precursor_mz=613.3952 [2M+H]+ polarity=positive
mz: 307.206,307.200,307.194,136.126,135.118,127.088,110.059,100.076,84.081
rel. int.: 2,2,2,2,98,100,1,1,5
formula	C17H26N2O3
precursor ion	C34H53N4O6+
groups	ester; urea; pyrrolidine
smiles	C1C2CC3CC(C2)CC1(C(=O)OCC1CCCN1C(N)=O)C3
instrument	Bruker timsTOF Pro 2
collision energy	60 eV
ccs	257.9
